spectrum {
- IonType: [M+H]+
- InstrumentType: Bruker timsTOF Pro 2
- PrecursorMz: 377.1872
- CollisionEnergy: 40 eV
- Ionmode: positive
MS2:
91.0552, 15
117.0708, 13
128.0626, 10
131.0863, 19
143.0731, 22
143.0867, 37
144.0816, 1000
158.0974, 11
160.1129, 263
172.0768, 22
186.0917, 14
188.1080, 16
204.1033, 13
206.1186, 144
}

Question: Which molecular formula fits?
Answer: C23H24N2O3
Question: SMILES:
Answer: Cc1ccc2c(CC(=O)N3CCC(C(=O)O)(c4ccccc4)CC3)c[nH]c2c1
Question: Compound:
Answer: 1-[2-(6-methyl-1H-indol-3-yl)acetyl]-4-phenylpiperidine-4-carboxylic acid
